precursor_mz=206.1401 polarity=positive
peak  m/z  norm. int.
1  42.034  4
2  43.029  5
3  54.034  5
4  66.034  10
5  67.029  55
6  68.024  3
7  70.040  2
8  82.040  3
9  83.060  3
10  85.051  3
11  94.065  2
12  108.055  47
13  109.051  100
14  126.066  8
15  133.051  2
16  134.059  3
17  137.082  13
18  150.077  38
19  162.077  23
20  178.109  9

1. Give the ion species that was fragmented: [M+H]+
2. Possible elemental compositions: C10H15N5 (+0.4 ppm)
3. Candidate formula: C10H15N5
4. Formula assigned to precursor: C10H16N5+
5. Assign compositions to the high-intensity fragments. 178.109 C8H12N5+; 162.077 C7H8N5+; 150.077 C6H8N5+; 54.034 C3H4N+; 42.034 C2H4N+
6. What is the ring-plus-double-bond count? 6
7. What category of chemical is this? Organoheterocyclic compounds / Triazolopyrimidines
8. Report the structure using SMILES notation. c12ncnn1c(N(CC)CC)cc(C)n2
9. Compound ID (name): trapidil
10. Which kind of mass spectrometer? Orbitrap ID-X
11. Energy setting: 60% (normalized)
